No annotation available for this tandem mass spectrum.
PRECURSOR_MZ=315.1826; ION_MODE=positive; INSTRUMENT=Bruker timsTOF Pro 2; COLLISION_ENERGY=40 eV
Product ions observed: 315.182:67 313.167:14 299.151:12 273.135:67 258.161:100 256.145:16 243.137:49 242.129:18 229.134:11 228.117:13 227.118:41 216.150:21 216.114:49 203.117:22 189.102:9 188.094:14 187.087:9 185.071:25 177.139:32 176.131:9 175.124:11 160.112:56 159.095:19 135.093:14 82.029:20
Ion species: [M+H]+
neutral_monoisotopic_mass: 314.1743
Identify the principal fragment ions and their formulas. 299.151 C16H19N4O2+, 273.135 C14H17N4O2+, 216.114 C12H14N3O+, 177.139 C11H17N2+, 176.131 C11H16N2+, 175.124 C11H15N2+, 160.112 C11H14N+, 135.093 C8H11N2+
Which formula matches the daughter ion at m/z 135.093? C8H11N2+
What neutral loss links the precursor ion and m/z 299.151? CH4
State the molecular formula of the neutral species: C17H22N4O2
Which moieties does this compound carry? aniline nitrogen, benzene ring, pyrrolidine, pyrimidine
Inferred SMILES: Cc1ccc(Nc2cc(=O)n(C)c(=O)n2C)cc1N1CCCC1
